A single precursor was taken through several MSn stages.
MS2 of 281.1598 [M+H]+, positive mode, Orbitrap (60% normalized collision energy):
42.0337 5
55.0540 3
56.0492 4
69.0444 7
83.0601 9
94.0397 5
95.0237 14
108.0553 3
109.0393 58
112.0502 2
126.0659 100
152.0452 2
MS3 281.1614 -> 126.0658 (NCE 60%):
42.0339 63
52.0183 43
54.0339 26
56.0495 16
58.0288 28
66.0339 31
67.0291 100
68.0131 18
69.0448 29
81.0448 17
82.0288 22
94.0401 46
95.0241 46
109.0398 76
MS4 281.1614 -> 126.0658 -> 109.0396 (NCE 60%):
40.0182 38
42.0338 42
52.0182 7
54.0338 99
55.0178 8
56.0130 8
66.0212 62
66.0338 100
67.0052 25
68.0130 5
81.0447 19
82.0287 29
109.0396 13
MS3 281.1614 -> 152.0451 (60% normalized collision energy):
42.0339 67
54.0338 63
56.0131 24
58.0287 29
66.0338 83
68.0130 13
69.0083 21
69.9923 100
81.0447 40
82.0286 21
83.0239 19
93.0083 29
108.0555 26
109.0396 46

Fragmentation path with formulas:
C13H21N4O3+ -(C8H13NO2)-> C5H8N3O+ -(H3N)-> C5H5N2O+
C13H21N4O3+ -(C7H15NO)-> C6H6N3O2+
formula	C13H20N4O3
smiles	COc1nccc(NC(=O)NC2CCOC(C)(C)C2)n1
name	1-(2,2-dimethyloxan-4-yl)-3-(2-methoxypyrimidin-4-yl)urea
